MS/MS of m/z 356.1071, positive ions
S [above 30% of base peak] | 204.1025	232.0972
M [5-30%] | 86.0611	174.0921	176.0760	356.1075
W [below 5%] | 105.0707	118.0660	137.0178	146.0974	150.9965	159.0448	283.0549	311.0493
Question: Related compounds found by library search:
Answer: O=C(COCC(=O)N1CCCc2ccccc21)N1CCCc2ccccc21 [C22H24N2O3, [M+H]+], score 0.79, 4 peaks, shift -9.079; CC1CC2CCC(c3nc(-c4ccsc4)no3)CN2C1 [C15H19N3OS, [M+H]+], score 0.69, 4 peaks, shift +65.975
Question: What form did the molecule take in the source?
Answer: [M+H]+
Question: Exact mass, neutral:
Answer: 355.0991
Question: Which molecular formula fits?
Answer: C18H17N3O3S
Question: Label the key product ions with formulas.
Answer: 204.1025 C12H14NO2+; 174.0921 C11H12NO+; 86.0611 C4H8NO+
Question: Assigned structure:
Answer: CCN1C(=O)COC(c2nc(-c3cccs3)no2)C1c1ccccc1
Question: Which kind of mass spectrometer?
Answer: Bruker timsTOF Pro 2
Question: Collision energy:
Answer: 20 eV
Question: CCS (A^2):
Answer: 183.0
